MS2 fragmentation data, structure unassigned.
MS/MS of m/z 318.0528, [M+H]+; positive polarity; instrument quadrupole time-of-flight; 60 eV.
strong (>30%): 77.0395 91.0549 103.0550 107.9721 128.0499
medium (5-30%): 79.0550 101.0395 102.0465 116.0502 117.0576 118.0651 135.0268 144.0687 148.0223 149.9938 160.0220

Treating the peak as [M+H]+ leaves a neutral of 318.0528 - 1.0073 = 317.0455 Da.
Taking C12H10F3N3O2S from the 75 candidates at 10 ppm (+3.0 ppm error, RDBE 8).
Here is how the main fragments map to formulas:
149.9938 C3H2F2N3S+, loss of C9H9FO2
128.0499 C9H6N+, loss of C3H5F3N2O2S
118.0651 C8H8N+, loss of C4H3F3N2O2S
117.0576 C8H7N+, loss of C4H4F3N2O2S
Matched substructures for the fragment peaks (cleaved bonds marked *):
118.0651 *NC(*)Cc1ccccc1
117.0576 *NC(*)Cc1ccccc1
Hence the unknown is N(c1nc(C(F)(F)F)ns1)C(Cc1ccccc1)C(=O)O, corresponding to C12H10F3N3O2S.
